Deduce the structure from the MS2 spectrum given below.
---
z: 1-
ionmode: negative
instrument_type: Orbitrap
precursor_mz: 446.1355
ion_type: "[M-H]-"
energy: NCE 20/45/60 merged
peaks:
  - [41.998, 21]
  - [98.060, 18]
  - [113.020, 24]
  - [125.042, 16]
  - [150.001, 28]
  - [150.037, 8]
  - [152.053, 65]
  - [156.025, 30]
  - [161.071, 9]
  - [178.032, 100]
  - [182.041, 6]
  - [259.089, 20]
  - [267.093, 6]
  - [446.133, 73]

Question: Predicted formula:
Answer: C22H23F2N3O3S
Question: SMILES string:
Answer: NC(=O)c1c(NC(=O)C2CCCN(C(=O)c3cc(F)cc(F)c3)C2)sc2c1CCCC2
Question: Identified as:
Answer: N-(3-carbamoyl-4,5,6,7-tetrahydro-1-benzothiophen-2-yl)-1-(3,5-difluorobenzoyl)piperidine-3-carboxamide
